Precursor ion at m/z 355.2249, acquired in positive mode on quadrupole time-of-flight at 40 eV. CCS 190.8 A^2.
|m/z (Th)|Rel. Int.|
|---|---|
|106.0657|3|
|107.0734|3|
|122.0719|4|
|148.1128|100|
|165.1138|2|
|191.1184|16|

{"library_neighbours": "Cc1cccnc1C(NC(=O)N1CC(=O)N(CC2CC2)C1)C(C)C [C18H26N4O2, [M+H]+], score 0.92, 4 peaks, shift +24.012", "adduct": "[M+H]+", "formula": "C19H26N6O", "fragments": "191.1184 C11H15N2O+; 148.1128 C10H14N+; 122.0719 C6H8N3+; 107.0734 C7H9N+", "smiles": "Cc1cccnc1C(NC(=O)N1CCN(c2ncccn2)CC1)C(C)C"}
